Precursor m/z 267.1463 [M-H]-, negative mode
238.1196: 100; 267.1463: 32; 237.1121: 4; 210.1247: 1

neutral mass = 268.1535
formula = C12H20N4O3
smiles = CC(CNC(=O)C1CNC(=O)N1)CN1CCCC1=O
instrument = Bruker timsTOF Pro 2
collision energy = 20 eV
ccs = 164.6
